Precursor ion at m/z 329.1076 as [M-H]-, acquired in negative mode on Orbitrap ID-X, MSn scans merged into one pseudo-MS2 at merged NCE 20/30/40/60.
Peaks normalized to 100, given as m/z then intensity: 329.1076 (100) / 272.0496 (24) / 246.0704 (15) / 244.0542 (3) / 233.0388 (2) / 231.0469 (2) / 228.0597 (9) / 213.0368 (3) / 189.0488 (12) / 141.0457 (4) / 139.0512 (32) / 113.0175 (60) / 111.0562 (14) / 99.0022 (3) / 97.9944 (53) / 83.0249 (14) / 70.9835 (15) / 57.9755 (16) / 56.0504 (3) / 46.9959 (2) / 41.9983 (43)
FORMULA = C16H18N4O2S
FRAGMENTS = 113.0175 C4H5N2S-; 97.9944 C3H2N2S-; 41.9983 CNO-
GROUPS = amide, thioether, benzene ring, imidazole
SMILES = CSc1nccn1-c1cccc(C(=O)NCC(=O)NCC=C)c1
